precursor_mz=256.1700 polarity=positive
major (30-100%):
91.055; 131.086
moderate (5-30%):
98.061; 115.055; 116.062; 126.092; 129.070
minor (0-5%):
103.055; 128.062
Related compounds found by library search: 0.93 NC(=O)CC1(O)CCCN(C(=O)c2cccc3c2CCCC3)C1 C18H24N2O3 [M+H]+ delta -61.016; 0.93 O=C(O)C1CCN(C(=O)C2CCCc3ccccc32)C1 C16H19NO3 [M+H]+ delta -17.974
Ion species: [M+H-CH3OH]+
Identify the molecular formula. C18H25NO2
Key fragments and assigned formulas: 131.086 C10H11+, 129.070 C10H9+, 116.062 C9H8+, 98.061 C5H8NO+, 91.055 C7H7+
Which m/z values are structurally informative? 91.055 = benzyl/tropylium
Elucidated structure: COCCC1(C(=O)NCC2CC2c2ccccc2)CCC1
Which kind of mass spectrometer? Bruker timsTOF Pro 2
Collision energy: 40 eV
Collision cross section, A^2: 163.2
